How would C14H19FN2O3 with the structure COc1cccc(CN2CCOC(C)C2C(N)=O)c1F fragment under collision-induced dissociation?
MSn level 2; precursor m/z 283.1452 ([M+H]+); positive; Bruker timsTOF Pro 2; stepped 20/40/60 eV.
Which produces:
strong (>30%): 238.125 139.056
medium (5-30%): 283.146 109.045 96.038 83.030
weak (<5%): 124.033 105.034 91.055 77.039
CCS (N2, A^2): 160.3
